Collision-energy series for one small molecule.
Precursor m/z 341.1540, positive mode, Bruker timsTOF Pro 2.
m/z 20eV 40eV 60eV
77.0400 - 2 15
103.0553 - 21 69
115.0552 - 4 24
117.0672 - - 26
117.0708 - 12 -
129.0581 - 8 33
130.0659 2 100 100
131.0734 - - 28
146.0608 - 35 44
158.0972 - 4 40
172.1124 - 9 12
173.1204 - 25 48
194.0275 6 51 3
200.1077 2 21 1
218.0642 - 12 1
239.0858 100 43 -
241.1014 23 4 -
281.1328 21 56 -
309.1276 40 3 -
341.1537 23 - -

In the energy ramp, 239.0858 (C11H15N2O2S+) starts as the base peak and 130.0659 (C9H8N+) ends as it.
{"adduct": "[M+H]+", "fragments": "309.1276 C15H21N2O3S+; 281.1328 C14H21N2O2S+; 241.1014 C11H17N2O2S+; 239.0858 C11H15N2O2S+; 218.0642 C12H12NOS+; 200.1077 C13H14NO+; 194.0275 C9H8NO2S+; 173.1204 C12H15N+", "formula": "C16H24N2O4S", "smiles": "COC(C)(C)C(=O)N1CCc2c(cccc2S(=O)(=O)N(C)C)C1"}
